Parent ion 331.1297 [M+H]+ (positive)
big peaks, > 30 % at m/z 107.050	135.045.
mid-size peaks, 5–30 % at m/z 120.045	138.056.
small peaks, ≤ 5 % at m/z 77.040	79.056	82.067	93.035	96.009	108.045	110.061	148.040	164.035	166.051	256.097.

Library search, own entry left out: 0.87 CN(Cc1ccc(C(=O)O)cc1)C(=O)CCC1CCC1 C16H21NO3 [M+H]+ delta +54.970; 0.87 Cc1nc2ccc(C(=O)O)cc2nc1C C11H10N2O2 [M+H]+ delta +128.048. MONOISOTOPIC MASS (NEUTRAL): 330.1216. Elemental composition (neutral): C17H18N2O5. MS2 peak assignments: 166.051 C8H8NO3+, 148.040 C8H6NO2+, 138.056 C7H8NO2+, 135.045 C8H7O2+, 120.045 C7H6NO+, 107.050 C7H7O+, 96.009 C4H2NO2+, 77.040 C6H5+. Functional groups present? carboxylic acid; amide; benzene ring. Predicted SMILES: CN(Cc1ccc(C(=O)O)cc1)C(=O)c1ncoc1C1CCCO1. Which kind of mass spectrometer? Bruker timsTOF Pro 2. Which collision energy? 40 eV. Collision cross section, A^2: 178.1.
